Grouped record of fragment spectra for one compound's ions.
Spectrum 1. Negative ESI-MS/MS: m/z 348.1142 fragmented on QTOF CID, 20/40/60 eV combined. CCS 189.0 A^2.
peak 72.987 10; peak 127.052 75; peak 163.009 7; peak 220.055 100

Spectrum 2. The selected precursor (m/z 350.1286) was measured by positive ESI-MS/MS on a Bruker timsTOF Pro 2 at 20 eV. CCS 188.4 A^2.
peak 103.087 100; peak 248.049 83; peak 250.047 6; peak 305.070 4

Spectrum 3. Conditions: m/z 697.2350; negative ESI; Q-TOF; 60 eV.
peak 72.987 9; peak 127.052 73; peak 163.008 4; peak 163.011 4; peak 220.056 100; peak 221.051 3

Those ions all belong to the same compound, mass 349.1215 from 348.1142 as [M-H]-, 349.1213 from 350.1286 as [M+H]+, 349.1211 from 697.2350 as [2M-H]-.
1. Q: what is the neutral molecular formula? C15H19N5O3S
2. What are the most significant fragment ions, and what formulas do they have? from the [M+H]+ precursor, 305.070 C13H13N4O3S+, 248.049 C11H10N3O2S+, 103.087 C4H11N2O+
3. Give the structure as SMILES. CCNC(=O)CNC(=O)Nc1nnc(Cc2cccc(OC)c2)s1
